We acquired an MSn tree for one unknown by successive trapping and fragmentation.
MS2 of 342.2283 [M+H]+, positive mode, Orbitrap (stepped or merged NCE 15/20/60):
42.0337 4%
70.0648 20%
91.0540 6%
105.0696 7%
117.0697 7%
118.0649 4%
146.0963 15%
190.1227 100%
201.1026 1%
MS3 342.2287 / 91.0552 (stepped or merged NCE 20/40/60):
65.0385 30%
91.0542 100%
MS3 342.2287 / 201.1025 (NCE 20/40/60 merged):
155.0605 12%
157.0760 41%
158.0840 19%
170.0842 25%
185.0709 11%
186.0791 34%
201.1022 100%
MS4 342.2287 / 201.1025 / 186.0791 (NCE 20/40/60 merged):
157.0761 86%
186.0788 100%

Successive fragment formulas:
C19H28N5O+, minus C12H21N5O gives C7H7+
1. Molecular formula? C19H27N5O
2. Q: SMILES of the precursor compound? CC(c1nnnn1C1CCCCC1)N1CCOC(c2ccccc2)C1
